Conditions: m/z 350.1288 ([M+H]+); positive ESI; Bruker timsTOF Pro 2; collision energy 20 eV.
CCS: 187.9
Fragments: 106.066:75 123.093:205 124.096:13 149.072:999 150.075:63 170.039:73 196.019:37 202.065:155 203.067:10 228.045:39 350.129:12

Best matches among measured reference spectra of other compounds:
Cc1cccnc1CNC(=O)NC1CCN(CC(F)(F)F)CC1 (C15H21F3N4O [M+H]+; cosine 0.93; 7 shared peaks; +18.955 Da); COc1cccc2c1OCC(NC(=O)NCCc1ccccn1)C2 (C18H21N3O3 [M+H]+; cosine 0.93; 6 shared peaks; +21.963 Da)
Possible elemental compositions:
C17H20ClF4N (-1.5 ppm), C12H26ClFNO5P (-1.7 ppm), C15H19N5O3S (+1.9 ppm), C8H22ClFN7O3P (+6.0 ppm), C9H24ClN5O5S (+8.2 ppm); 79 CHNOPSFCl formulas within 10 ppm
What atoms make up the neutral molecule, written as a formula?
C15H19N5O3S
Which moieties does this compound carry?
ester; methoxy; urea; pyridine
Resolved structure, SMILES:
COC(=O)CCCc1nnc(NC(=O)NCc2ncccc2C)s1
Name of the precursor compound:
methyl 4-[5-({[(3-methylpyridin-2-yl)methyl]carbamoyl}amino)-1,3,4-thiadiazol-2-yl]butanoate
